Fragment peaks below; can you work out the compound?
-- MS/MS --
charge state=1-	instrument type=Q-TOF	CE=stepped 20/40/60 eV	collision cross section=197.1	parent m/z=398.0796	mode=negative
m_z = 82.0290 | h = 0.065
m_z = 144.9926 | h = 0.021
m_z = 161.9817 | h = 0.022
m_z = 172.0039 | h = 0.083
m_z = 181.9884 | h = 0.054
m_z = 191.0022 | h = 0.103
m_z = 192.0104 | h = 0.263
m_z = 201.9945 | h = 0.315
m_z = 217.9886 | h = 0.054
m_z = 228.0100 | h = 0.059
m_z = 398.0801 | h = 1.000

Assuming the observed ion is [M-H]-, M is 398.0796 + 1.0073 = 399.0869 Da.
Candidate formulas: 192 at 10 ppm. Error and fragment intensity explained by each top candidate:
C16H19Cl2N5O3 +1.0 ppm, 100%
C17H16F3N3O3S +1.1 ppm, 100%
C17H14ClF4N5 -1.3 ppm, 100%
The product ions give C17H16F3N3O3S and C16H19Cl2N5O3 the same support; formula: C17H16F3N3O3S (+1.1 ppm, RDBE 10).
Annotated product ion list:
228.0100 C10H5F3NS-, loss of C7H10N2O3
191.0022 C7H4F3NS-, loss of C10H11N2O3
181.9884 C8H2F2NS-, loss of C9H13FN2O3
172.0039 C7H4F2NS-, loss of C10H11FN2O3
82.0290 C4H4NO-, loss of C13H11F3N2O2S
Substructures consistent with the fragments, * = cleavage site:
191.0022 *Nc1cc(C(F)(F)F)ccc1S*
82.0290 *c1cc(C)on1
Record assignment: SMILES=Cc1cc(CN(C)C(=O)CC2Sc3ccc(C(F)(F)F)cc3NC2=O)no1; formula=C17H16F3N3O3S
